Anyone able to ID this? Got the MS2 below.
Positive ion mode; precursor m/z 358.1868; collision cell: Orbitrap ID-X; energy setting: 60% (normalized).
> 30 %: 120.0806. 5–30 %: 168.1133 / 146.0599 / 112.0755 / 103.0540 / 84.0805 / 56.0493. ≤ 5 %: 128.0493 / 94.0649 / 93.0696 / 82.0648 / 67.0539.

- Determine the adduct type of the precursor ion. [M+H]+
- Mass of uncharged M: 357.1801
- Identify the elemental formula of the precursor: C18H24N5O3+
- Which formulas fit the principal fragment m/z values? 168.1133 C8H14N3O+; 120.0806 C8H10N+; 112.0755 C6H10NO+; 103.0540 C8H7+; 84.0805 C5H10N+
- What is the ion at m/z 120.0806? C8H10N+
- Lost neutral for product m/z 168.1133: C10H10N2O2
- Which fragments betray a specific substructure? 120.0806 = phenylalanine immonium, 84.0805 = tetrahydropyridinium (piperidine type)
- MolecularFormula: C18H23N5O3
- Hydrogen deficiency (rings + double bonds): 10
- Functional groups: amide; urea; benzene ring; piperidine
- Canonical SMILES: Cc1noc(C2CCN(C(=O)C(Cc3ccccc3)NC(N)=O)CC2)n1
